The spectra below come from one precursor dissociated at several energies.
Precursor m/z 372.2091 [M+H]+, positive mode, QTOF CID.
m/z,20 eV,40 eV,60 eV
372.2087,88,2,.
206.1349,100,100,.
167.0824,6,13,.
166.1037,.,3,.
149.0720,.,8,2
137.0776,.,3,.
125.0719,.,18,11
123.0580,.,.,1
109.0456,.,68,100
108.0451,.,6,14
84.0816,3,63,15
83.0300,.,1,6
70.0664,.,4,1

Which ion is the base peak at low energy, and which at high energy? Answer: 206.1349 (C13H17FN+) and 109.0456 (C7H6F+), respectively.
Give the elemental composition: C21H26FN3O2
Can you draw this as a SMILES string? CC(=O)NCc1cc(OC2CCN(CCCc3cccc(F)c3)C2)ccn1
Identified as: N-{[4-({1-[3-(3-fluorophenyl)propyl]pyrrolidin-3-yl}oxy)pyridin-2-yl]methyl}acetamide
